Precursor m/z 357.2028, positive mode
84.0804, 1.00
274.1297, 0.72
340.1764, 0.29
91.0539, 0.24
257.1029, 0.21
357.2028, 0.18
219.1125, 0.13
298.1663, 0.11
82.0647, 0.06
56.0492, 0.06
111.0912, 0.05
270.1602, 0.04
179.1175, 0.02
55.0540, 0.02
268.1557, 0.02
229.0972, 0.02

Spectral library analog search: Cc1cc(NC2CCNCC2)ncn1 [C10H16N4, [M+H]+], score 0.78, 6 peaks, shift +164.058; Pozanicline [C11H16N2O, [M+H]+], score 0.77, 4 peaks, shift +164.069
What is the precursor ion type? [M+H]+
Formula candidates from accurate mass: C18H24N6O2 (-1.5 ppm), C15H33FN2O2S2 (-3.4 ppm), C26H25F (+4.2 ppm), C19H33O2PS (+4.6 ppm); 26 CHNOPSFCl formulas within 5 ppm
Formula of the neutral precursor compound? C18H24N6O2
Observed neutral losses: H3N (ammonia) to 340.1764
Unsaturation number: 10
What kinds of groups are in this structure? amide, secondary amine, benzene ring, piperidine
Resolved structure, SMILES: NC(=O)CCN(Cc1ccccc1)C(=O)c1cn(C2CCNCC2)nn1
Which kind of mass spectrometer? Orbitrap ID-X
Which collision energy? 20% (normalized)
